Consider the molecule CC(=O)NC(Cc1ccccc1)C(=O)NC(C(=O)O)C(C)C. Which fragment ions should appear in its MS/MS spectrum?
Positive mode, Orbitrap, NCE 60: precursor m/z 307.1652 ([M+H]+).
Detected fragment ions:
55.0541 (3) C4H7+ | 72.0805 (19) C4H10N+ | 93.0696 (2) C7H9+ | 103.0539 (5) C8H7+ | 120.0805 (100) C8H10N+
